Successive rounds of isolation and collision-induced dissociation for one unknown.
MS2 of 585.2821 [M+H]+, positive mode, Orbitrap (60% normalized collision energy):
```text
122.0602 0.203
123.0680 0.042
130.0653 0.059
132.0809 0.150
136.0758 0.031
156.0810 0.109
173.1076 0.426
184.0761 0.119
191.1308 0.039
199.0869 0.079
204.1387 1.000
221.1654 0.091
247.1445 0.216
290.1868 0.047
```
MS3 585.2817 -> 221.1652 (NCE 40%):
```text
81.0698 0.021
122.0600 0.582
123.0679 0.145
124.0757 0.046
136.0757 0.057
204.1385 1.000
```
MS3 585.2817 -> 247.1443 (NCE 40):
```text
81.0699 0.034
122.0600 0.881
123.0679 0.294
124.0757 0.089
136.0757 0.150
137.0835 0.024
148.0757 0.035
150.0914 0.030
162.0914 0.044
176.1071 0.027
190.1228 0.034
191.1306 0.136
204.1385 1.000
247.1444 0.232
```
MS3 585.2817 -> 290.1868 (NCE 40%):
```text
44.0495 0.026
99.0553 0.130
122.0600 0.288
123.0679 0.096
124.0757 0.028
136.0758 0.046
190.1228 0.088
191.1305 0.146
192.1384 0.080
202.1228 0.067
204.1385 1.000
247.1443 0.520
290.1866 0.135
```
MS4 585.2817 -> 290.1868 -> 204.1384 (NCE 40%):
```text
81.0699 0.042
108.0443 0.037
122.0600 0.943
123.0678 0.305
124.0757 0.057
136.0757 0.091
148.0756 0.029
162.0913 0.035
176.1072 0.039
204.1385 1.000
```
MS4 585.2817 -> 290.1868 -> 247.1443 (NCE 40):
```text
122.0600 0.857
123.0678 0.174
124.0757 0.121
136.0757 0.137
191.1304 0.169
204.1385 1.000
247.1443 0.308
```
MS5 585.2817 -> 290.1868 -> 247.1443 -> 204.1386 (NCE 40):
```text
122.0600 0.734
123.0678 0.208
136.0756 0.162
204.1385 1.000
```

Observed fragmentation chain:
C32H37N6O5+ -(C19H16N4O4)-> C13H21N2O+
C32H37N6O5+ -(C18H18N4O3)-> C14H19N2O2+
C32H37N6O5+ -(C16H13N3O3)-> C16H24N3O2+ -(C3H6N2O)-> C13H18NO+
C32H37N6O5+ -(C16H13N3O3)-> C16H24N3O2+ -(C2H5N)-> C14H19N2O2+ -(CHNO)-> C13H18NO+
FORMULA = C32H36N6O5
CLASS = Carboxylic acids and derivatives / Amino acids, peptides, and analogues
SMILES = c1nc(C2(CNC(=O)C(C)(Cc3c[nH]c4ccccc34)NC(=O)Nc3ccc([N+](=O)[O-])cc3)CCCCC2)ccc1OC
